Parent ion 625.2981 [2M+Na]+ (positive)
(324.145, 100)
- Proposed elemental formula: C15H19N5O2
- Instrument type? Bruker timsTOF Pro 2
- Energy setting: 20 eV
- CCS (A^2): 255.4
